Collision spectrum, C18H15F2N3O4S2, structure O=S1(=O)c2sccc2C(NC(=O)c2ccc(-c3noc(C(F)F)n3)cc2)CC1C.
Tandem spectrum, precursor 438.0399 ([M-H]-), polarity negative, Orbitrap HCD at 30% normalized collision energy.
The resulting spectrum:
strong (>30%): 374.0776 [C18H14F2N3O2S-] 332.0309 [C15H8F2N3O2S-] 254.0388 [C13H8N3OS-] 146.9575 [C4H3O2S2-] 119.0056 [C3HF2N2O-] 105.0010 [C3H5O2S-]
medium (5-30%): 438.0410 [C18H14F2N3O4S2-] 295.0779 265.0798 251.0511 178.0324 107.9908
